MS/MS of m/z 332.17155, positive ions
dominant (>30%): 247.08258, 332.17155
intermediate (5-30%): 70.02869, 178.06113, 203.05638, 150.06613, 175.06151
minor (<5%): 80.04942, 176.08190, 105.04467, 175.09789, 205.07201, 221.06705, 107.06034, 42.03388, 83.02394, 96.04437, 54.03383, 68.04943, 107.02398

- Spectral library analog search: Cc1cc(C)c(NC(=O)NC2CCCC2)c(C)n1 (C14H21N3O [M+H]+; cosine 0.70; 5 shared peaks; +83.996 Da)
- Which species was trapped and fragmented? [M+H]+
- Deduce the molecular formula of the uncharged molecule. C16H21N5O3
- Determine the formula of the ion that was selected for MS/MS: C16H22N5O3+
- Structure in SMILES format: C(CN1CCCCC1)n1c(=O)c2c(nc3oc(C)cn32)n(C)c1=O
- Which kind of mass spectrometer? Orbitrap ID-X, MSn scans merged into one pseudo-MS2
- Collision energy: stepped or merged NCE 20/30/40/60
